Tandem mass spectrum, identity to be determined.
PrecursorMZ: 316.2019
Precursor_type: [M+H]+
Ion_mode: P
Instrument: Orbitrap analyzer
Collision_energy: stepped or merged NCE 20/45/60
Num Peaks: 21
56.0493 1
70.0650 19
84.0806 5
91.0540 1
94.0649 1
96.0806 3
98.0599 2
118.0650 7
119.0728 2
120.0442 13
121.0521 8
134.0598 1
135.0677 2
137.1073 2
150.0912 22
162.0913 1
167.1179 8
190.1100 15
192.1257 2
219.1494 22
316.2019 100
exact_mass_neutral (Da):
315.1947
Label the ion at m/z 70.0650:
C4H8N+
How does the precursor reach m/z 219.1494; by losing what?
C5H7NO
Composition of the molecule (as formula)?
C18H25N3O2
Calculate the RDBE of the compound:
8
Predicted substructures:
lactam; methoxy; tertiary amine; aniline nitrogen; benzene ring; piperazine
Propose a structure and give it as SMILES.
COc1ccccc1N1CCN(C2CCN(C3CC3)C2=O)CC1
